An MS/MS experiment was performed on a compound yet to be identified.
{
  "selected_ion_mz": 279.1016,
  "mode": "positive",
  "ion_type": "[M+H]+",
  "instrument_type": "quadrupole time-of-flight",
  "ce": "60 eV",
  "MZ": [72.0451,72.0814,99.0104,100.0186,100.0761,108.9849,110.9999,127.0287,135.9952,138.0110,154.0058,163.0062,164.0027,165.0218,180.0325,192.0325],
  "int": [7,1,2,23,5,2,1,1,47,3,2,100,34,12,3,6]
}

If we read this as [M+H]+, the neutral should be 279.1016 - 1.0073 = 278.0943 Da.
We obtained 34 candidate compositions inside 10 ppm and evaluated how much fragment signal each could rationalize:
C11H14N6OS -2.4 ppm, 97%
C10H18N2O5S +2.4 ppm, 88%
C13H15ClN4O +3.2 ppm, 100%
C12H15N4O2P +3.8 ppm, 100%
C11H11FN6O2 +5.7 ppm, 99%
NOTE: C13H15ClN4O and C12H15N4O2P tie on coverage -> reporting C13H15ClN4O (+3.2 ppm, RDBE 8)
Going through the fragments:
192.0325 C9H7ClN3+, loss of C4H9NO
165.0218 C8H6ClN2+, loss of C5H10N2O
163.0062 C8H4ClN2+, loss of C5H12N2O
100.0761 C5H10NO+, loss of C8H6ClN3
72.0451 C3H6NO+, loss of C10H10ClN3
Putative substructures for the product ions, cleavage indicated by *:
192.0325 *CNc1cnc2cc(Cl)ccc2n1
165.0218 *c1cnc2cc(Cl)ccc2n1
163.0062 *c1cnc2cc(Cl)ccc2n1
100.0761 *CCC(=O)N(C)C
The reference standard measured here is 3-[(6-chloroquinoxalin-2-yl)amino]-N,N-dimethylpropanamide, C13H15ClN4O, CN(C)C(=O)CCNc1cnc2cc(Cl)ccc2n1.
